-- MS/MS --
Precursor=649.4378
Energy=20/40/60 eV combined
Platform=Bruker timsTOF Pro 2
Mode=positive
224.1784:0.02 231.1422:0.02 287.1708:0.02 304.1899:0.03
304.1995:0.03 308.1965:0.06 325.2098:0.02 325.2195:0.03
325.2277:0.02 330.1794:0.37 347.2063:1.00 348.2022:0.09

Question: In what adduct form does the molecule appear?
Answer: [2M+H]+
Question: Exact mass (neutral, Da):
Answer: 324.2161
Question: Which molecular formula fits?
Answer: C16H28N4O3
Question: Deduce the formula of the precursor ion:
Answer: C32H57N8O6+
Question: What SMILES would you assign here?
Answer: NC(=O)NC(=O)CCN1CCN(C(=O)CC2CCCCC2)CC1
